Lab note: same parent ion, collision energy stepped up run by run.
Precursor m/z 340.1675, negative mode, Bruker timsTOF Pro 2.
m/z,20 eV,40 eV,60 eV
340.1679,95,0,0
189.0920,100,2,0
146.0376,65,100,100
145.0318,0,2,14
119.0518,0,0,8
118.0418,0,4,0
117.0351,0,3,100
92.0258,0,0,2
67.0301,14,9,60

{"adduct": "[M-H]-", "formula": "C19H23N3O3", "smiles": "CCCOc1ccc2c(c1)OCC(C(=O)NC(C)Cn1cccn1)=C2"}
